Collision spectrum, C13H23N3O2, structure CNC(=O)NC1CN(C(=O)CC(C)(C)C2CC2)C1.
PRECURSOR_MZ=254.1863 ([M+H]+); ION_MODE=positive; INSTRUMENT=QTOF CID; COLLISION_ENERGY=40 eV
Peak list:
mz_array = { 73.0761,74.0607,83.0861,99.0561,113.0714,130.0983,131.0819,156.0767 };
intensity_array = { 7,6,43,8,100,29,37,6 };
Collision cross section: 162.2
